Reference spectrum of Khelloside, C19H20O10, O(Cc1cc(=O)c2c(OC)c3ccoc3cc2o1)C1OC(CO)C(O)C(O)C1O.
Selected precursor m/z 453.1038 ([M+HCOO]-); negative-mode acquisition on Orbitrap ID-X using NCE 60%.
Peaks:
{44.9978, 100} CHO2-,{59.0135, 3} C2H3O2-,{71.0135, 5} C3H3O2-,{85.0291, 4} C4H5O2-,{201.0184, 3} C11H5O4-,{229.0132, 5} C12H5O5-
